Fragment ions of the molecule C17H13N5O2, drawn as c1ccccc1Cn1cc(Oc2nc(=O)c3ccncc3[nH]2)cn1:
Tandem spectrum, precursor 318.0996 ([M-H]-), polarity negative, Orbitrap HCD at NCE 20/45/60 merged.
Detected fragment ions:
strong (>30%): 318.0980 [C17H12N5O2-]
medium (5-30%): 41.9981 [CNO-] 108.0199 119.0247 184.0385 200.0332 227.0440 [C10H5N5O2-]
weak (<5%): 117.0328 [C6H3N3-] 145.0278 [C7H3N3O-] 162.0305 [C7H4N3O2-]
